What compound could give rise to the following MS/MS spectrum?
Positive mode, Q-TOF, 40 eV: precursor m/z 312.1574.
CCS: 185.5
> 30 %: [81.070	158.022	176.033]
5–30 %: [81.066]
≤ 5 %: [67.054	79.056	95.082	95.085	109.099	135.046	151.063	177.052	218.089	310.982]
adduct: [M+Na]+
precursor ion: C17H23NNaO3+
fragments: 176.033 C9H6NO3+, 158.022 C7H5NNaO2+, 81.070 C6H9+
formula: C17H23NO3
rdbe: 7
smiles: Cc1ccc(C(=O)OC2CC3CC(C2C)C3(C)C)c(=O)[nH]1
